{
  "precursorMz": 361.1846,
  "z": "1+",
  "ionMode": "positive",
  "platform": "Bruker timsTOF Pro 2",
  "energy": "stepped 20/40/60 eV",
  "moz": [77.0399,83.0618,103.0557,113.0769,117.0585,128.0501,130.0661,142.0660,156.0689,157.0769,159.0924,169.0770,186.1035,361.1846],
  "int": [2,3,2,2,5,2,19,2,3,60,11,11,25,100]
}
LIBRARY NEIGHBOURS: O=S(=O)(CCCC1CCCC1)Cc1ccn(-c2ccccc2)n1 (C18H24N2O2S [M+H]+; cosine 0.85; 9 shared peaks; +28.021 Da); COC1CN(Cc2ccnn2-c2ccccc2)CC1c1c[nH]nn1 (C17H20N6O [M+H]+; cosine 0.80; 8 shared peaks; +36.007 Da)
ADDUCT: [M+H]+
FORMULA: C19H22F2N4O
FRAGMENTS: 159.0924 C7H12FN2O+, 157.0769 C7H10FN2O+, 130.0661 C6H9FNO+
RDBE: 10
SMILES: O=C(NC1CCC(C(F)F)CC1)N1Cc2cnn(-c3ccccc3)c2C1
